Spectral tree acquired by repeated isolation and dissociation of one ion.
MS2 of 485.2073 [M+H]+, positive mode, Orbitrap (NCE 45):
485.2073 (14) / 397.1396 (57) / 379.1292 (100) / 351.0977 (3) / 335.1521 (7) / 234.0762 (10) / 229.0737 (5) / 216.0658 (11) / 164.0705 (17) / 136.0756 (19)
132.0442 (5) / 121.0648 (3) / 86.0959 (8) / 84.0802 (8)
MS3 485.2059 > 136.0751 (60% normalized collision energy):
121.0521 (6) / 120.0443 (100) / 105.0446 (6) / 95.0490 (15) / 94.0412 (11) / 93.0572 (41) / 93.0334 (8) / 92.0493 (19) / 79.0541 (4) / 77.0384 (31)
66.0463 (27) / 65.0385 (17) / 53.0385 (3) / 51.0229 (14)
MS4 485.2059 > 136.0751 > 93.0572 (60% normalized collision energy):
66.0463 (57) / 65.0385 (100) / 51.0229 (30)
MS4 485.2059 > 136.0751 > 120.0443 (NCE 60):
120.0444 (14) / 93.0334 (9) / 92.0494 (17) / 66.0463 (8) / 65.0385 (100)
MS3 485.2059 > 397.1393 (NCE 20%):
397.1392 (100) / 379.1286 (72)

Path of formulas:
C29H29N2O5+ -(C21H19NO4)-> C8H10NO+ -(C2H3O)-> C6H7N+
C29H29N2O5+ -(C21H19NO4)-> C8H10NO+ -(CH4)-> C7H6NO+
Formula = C29H28N2O5
Smiles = CCOc1ccc2c(c1)c(=O)c(C(=O)c1ccc(CC)cc1)cn2CC(=O)Nc1ccccc1OC
